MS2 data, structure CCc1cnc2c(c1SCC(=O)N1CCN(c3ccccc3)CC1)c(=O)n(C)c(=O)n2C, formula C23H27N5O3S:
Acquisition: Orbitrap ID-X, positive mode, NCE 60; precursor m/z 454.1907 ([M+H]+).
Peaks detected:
264.0798 100
250.0643 28
249.0564 22
248.0486 12
163.1225 9
206.0745 7
120.0803 6
207.0582 4
168.0475 3
221.0378 3
